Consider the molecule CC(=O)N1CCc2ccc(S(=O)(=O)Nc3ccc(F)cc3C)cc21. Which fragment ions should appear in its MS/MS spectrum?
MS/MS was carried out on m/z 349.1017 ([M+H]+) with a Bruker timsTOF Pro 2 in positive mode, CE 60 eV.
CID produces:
+++ > 30 %: [118.0655 [C8H8N+],124.0559 [C7H7FN+],125.0634]
++ 5–30 %: [77.0387 [C6H5+],91.0547 [C7H7+],97.0450 [C6H6F+],117.0575 [C8H7N+]]
+ ≤ 5 %: [95.0292 [C6H4F+],96.0248,104.0498 [C7H6N+],107.0292 [C7H4F+],227.0990]
